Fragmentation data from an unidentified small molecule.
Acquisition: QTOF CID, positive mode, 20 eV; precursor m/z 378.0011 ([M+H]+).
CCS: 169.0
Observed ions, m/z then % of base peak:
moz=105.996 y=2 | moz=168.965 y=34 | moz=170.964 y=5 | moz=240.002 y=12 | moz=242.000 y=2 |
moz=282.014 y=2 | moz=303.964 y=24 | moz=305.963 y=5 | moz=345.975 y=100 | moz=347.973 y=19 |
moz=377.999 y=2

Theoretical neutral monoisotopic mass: 376.9933
Elemental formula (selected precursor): C13H17BrNO5S+
Fragment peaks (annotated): 345.975 C12H13BrNO4S+; 303.964 C10H11BrNO3S+; 168.965 C7H6Br+
Annotation, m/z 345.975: C12H13BrNO4S+
Losses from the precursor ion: CH4O (methanol) to 345.975, C3H6O2 (C3H6O2 (methyl acetate or propionic acid)) to 303.964
Molecular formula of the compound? C13H16BrNO5S
DBE: 6
Present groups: ester, amide, methoxy, benzene ring, aryl bromide
Assigned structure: COC(=O)CCNC(=O)CS(=O)(=O)Cc1cccc(Br)c1
